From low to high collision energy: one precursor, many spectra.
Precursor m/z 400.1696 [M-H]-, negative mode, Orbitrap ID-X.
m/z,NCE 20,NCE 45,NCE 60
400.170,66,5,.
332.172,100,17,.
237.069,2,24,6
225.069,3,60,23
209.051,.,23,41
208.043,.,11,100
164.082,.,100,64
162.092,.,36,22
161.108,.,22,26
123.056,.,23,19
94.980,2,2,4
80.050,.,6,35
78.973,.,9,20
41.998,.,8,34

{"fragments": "237.069 C11H13N2O2S-, 225.069 C10H13N2O2S-, 209.051 C10H11NO2S-, 208.043 C10H10NO2S-, 162.092 C10H12NO-, 161.108 C10H13N2-, 78.973 HNO2S-, 41.998 CNO-", "formula": "C21H27N3O3S", "smiles": "CN(C)C(=O)c1cccc(CCNC2CCCc3ccc(S(N)(=O)=O)cc32)c1"}
